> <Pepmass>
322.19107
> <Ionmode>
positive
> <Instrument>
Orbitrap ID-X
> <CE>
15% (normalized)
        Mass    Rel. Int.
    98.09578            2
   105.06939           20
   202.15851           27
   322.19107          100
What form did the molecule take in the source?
[M+H]+
Possible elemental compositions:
C10H21F2N9O (+0.3 ppm), C20H23N3O (-1.0 ppm), C17H24FN3O2 (-4.6 ppm); 8 CHNOPSFCl formulas within 5 ppm
Based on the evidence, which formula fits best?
C20H23N3O
Which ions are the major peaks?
202.15851 C14H20N+; 105.06939 C8H9+
SMILES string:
Cc1ccccc1CN1CCCC(COc2cc(C#N)ccn2)C1
